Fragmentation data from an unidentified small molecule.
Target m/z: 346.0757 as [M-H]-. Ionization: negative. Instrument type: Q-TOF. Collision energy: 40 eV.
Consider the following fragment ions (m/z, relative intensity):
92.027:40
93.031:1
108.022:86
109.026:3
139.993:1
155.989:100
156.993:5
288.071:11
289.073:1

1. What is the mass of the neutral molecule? 347.0827
2. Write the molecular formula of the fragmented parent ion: C17H16NO5S-
3. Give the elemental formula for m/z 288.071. C15H14NO3S-
4. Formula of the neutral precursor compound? C17H17NO5S
5. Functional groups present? carboxylic acid; aniline nitrogen; sulfonamide; benzene ring
6. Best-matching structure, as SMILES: Cc1cccc2c1CCN2S(=O)(=O)c1ccc(OCC(=O)O)cc1
7. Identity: 2-{4-[(4-methyl-2,3-dihydro-1H-indol-1-yl)sulfonyl]phenoxy}acetic acid
